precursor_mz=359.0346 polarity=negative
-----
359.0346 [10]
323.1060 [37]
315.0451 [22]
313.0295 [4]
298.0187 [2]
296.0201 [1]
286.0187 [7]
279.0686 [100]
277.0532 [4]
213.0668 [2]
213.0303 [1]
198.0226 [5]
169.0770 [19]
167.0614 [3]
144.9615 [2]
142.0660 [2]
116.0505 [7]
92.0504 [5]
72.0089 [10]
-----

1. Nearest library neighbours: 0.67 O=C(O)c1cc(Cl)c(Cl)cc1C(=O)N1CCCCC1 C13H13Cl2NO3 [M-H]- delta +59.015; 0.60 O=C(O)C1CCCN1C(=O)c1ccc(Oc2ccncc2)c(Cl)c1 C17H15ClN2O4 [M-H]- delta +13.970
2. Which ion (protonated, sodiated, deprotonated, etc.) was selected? [M-H]-
3. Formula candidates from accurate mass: C9H10ClFN10OS (-3.8 ppm), C18H14Cl2N2O2 (-3.8 ppm), C13H10F6O5 (-3.8 ppm); 88 CHNOPSFCl formulas within 5 ppm
4. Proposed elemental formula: C18H14Cl2N2O2
5. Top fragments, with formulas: 315.0451 C17H13Cl2N2-; 279.0686 C17H12ClN2-; 169.0770 C11H9N2-
6. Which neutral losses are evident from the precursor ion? CO2 (carbon dioxide) to 315.0451
7. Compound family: Harmala alkaloids
8. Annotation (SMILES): O=C(O)C1Cc2c([nH]c3ccccc23)C(c2ccc(Cl)cc2Cl)N1
9. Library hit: GNF-Pf-4188
10. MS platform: Orbitrap ID-X
11. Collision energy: 20% (normalized)
